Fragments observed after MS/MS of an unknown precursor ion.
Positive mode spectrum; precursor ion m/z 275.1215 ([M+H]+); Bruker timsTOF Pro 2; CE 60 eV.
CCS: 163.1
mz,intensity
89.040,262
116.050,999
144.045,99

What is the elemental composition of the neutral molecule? C15H18N2OS. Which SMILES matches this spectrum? CC1SCCN(C(=O)c2ccc3[nH]ccc3c2)C1C.
